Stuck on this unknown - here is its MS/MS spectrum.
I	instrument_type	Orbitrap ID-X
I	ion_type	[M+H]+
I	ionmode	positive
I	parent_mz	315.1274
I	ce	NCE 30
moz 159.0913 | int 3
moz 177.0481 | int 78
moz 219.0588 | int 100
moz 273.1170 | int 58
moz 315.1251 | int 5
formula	C16H18N4OS
smiles	CC(=O)N(CCn1nc(C)cc1C)c1nc2ccccc2s1
